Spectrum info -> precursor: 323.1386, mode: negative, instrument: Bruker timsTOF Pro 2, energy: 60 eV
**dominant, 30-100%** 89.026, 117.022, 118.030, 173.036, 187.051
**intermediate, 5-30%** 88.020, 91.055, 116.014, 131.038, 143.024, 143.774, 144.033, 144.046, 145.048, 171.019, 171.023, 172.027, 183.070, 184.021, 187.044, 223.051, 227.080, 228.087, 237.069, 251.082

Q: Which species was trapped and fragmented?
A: [M-H]-
Q: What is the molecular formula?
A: C19H20N2O3
Q: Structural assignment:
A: CCc1ccc(C2CCCCN2C(=O)c2ccc(C#N)c(O)c2)o1
Q: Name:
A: 4-[2-(5-ethylfuran-2-yl)piperidine-1-carbonyl]-2-hydroxybenzonitrile
